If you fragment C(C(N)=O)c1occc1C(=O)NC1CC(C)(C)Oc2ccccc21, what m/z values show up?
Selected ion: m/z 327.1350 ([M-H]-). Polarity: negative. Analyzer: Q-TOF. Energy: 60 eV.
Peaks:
Ion m/z,rel. int.
93.035,0.60
118.030,1.00
120.045,0.90
156.060,0.03
157.064,0.05
185.060,0.02
Ion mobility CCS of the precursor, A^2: 182.5
